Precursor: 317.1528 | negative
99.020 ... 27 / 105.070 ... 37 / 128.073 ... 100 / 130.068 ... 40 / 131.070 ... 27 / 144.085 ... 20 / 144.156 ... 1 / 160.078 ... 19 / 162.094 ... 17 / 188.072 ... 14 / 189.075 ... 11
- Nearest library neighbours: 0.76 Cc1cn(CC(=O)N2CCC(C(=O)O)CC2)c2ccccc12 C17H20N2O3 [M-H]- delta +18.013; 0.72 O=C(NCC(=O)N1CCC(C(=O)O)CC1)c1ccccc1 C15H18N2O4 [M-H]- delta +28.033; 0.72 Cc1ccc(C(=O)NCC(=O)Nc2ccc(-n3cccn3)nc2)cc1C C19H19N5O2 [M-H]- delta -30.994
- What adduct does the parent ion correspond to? [M-H]-
- Monoisotopic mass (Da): 318.1580
- Which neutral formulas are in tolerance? C15H27FN2S2 (+0.3 ppm), C16H27ClO4 (+0.9 ppm), C15H19FN6O (-1.1 ppm), C17H23ClN4 (-3.3 ppm), C17H22N2O4 (+6.7 ppm); 35 CHNOPSFCl formulas within 10 ppm
- Proposed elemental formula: C17H22N2O4
- What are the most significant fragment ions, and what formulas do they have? 144.085 C10H10N-; 130.068 C9H8N-; 128.073 C6H10NO2-; 105.070 C8H9-; 99.020 C3H3N2O2-
- How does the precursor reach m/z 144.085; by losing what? C7H11NO4
- Identify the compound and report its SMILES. Cc1cc(C)cc(C(=O)NCC(=O)N2CC(C)C(C(=O)O)C2)c1
- Which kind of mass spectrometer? Bruker timsTOF Pro 2
- Energy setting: 60 eV
- CCS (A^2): 190.3
